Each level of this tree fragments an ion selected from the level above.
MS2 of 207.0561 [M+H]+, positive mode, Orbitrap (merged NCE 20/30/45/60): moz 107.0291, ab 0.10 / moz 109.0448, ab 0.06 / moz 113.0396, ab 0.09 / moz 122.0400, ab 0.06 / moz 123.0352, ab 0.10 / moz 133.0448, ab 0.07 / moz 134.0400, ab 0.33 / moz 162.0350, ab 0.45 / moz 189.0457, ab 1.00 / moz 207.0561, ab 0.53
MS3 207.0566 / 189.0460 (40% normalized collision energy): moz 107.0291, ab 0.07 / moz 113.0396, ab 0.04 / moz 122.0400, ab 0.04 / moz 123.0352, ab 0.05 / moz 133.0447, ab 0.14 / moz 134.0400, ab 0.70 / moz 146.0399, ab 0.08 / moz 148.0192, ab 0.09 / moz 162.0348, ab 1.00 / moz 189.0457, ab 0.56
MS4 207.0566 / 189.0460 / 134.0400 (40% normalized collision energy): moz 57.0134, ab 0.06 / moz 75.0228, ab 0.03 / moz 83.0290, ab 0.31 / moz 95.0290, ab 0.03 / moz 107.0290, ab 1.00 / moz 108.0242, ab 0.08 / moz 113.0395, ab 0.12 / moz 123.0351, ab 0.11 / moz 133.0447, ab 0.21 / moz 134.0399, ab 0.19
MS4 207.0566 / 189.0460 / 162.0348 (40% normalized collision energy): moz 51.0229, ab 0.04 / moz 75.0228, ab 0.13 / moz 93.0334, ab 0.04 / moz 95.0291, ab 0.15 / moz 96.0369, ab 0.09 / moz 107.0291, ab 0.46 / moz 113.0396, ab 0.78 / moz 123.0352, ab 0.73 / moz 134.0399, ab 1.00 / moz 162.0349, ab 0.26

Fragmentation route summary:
C10H8FN2O2+, minus H2O gives C10H6FN2O+, minus C2HNO gives C8H5FN+
C10H8FN2O2+, minus H2O gives C10H6FN2O+, minus CHN gives C9H5FNO+
1. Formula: C10H7FN2O2
2. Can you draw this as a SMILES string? O=C(O)c1cn[nH]c1-c1ccc(F)cc1
